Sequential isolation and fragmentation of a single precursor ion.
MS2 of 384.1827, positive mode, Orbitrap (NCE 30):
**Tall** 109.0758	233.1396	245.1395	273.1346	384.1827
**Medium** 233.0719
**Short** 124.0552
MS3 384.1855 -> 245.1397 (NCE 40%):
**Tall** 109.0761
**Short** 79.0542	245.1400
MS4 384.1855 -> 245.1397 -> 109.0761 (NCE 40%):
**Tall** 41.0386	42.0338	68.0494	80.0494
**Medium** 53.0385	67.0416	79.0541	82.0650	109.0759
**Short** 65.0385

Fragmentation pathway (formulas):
C20H23FN5O2+ -(C7H6FNO)-> C13H17N4O+ -(C7H8N2O)-> C6H9N2+
Adduct	[M+H]+
Formula	C20H22FN5O2
Smiles	CCCc1cc(=O)n(CC(=O)Nc2cccc(F)c2)c(-n2nc(C)cc2C)n1
